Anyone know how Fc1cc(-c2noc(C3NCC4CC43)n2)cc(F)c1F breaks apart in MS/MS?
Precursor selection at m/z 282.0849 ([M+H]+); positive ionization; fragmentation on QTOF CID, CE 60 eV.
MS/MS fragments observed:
m/z 65.038 6 = C5H5+ / 67.041 16 = C4H5N+ / 80.049 27 = C5H6N+ / 82.065 100 = C5H8N+
Collision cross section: 168.1
